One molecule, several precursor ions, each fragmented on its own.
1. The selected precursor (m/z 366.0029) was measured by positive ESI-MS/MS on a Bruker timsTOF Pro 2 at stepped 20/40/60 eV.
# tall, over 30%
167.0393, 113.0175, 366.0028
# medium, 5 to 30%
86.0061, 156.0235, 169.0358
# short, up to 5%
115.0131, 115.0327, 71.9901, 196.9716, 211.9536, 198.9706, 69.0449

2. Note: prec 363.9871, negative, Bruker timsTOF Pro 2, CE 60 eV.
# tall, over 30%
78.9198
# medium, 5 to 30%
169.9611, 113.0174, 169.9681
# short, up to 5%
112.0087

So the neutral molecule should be 364.9956 from 366.0029 as [M+H]+, 364.9944 from 363.9871 as [M-H]-.
FORMULA: C13H12BrN5OS
FRAGMENTS: from the [M+H]+ precursor, 167.0393 C6H7N4S+
SMILES: Cc1cn2nc(NCC(=O)Nc3ccc(Br)cc3)sc2n1
